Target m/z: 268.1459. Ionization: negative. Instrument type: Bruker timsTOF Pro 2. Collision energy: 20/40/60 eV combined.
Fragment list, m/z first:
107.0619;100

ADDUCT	[M-H]-
FORMULA	C16H19N3O
NAME	3-[(4-ethylphenyl)methyl]-1-(3-methylpyridin-4-yl)urea
SMILES	CCc1ccc(CNC(=O)Nc2ccncc2C)cc1
